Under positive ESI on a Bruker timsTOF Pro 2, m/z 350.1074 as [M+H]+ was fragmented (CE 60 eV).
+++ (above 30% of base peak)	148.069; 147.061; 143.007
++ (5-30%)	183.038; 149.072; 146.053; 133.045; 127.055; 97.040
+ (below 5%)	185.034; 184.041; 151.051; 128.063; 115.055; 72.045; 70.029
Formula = C17H17ClFN3O2
Smiles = O=C(CCn1cnccc1=O)NC1CCCc2c(F)cc(Cl)cc21
